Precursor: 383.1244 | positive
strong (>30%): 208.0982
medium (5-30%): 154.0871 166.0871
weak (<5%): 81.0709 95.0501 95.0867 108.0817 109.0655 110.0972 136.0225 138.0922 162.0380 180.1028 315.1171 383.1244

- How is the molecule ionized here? [M+H]+
- What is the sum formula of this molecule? C18H20F2N2O3S
- Groups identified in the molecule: amide; imide; thioether; benzene ring
- Identify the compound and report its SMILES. O=C(CCN1C(=O)C2CCCCC2C1=O)Nc1ccccc1SC(F)F
- Instrument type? Bruker timsTOF Pro 2
- Which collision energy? stepped 20/40/60 eV
- CCS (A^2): 188.0
